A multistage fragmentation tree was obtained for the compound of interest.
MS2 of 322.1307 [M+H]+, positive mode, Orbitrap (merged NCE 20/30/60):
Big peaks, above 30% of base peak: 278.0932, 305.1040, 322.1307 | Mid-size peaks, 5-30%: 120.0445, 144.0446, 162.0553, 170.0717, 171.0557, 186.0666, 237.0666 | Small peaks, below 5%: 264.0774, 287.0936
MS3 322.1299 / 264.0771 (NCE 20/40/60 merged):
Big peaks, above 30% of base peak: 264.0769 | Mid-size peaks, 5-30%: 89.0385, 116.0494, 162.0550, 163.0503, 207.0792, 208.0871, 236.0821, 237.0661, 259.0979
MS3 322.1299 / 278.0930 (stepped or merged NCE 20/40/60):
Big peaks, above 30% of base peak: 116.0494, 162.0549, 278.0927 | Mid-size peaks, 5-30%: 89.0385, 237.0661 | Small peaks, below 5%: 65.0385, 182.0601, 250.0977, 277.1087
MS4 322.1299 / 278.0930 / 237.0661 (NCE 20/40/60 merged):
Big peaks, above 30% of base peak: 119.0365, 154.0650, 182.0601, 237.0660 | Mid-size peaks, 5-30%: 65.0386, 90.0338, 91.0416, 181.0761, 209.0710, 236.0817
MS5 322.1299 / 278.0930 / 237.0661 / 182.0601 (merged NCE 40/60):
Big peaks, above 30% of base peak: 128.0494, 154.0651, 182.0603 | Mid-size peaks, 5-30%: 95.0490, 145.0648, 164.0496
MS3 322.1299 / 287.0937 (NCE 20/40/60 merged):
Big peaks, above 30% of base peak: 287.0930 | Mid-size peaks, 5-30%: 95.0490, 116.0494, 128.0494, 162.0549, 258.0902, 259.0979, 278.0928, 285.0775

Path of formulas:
C17H16N5O2+, minus C2H6N2 gives C15H10N3O2+
C17H16N5O2+, minus CH4N2 gives C16H12N3O2+, minus C2H3N gives C14H9N2O2+, minus C2HNO gives C12H8NO+
C17H16N5O2+, minus H5NO gives C17H11N4O+
Formula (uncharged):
C17H15N5O2
Based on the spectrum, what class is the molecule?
Benzene and substituted derivatives / Benzoic acids and derivatives
In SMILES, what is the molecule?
c1ccc(C(N)=O)c(Nc2ccnc(Nc3cccc(O)c3)n2)c1
